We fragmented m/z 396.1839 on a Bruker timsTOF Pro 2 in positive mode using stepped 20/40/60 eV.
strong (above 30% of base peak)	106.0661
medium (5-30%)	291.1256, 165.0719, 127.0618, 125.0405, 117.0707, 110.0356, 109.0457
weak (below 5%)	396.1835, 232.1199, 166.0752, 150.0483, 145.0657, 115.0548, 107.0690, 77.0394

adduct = [M+H]+
formula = C21H22FN5O2
smiles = O=C(Nc1ccn(CCc2ccncc2)n1)NC1CCCOc2c(F)cccc21
